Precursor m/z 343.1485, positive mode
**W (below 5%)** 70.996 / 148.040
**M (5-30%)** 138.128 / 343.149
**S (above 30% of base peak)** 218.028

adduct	[M+H]+
candidate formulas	C19H22N2O2S (+3.0 ppm), C17H24FO4P (+4.7 ppm), C13H22ClF3N4O (-6.4 ppm), C13H25Cl2FN4O (+6.7 ppm); 65 CHNOPSFCl formulas within 10 ppm
formula	C19H22N2O2S
groups	carboxylic acid; tertiary amine; benzene ring; piperidine; pyrrolidine; thiazole
smiles	CC1CC2CCC(C1)N2Cc1csc(-c2ccc(C(=O)O)cc2)n1
name	4-[4-({3-methyl-8-azabicyclo[3.2.1]octan-8-yl}methyl)-1,3-thiazol-2-yl]benzoic acid
instrument	Bruker timsTOF Pro 2
collision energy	40 eV
ccs	186.6
